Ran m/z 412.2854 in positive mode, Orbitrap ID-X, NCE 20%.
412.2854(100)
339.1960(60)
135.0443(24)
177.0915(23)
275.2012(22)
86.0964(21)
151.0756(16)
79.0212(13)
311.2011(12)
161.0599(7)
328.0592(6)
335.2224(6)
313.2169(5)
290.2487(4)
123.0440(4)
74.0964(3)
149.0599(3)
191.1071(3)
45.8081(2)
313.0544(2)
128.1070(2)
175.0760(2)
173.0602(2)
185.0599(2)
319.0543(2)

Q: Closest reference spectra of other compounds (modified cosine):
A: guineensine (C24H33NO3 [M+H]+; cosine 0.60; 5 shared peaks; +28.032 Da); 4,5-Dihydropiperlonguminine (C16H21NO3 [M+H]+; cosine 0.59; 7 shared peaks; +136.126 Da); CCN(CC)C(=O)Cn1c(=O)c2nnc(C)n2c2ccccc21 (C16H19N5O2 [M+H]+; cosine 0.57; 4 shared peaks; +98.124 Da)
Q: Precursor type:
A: [M+H]+
Q: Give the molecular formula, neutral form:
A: C26H37NO3
Q: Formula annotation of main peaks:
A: 339.1960 C22H27O3+, 311.2011 C21H27O2+, 177.0915 C11H13O2+, 135.0443 C8H7O2+, 86.0964 C5H12N+
Q: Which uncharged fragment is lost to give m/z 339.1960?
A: C4H11N
Q: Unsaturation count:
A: 9
Q: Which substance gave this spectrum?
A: Brachystamide b
Q: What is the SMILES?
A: CC(C)CNC(=O)C=CC=CCCCCCCCCC=Cc1ccc2c(c1)OCO2
Q: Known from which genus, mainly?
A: Piper
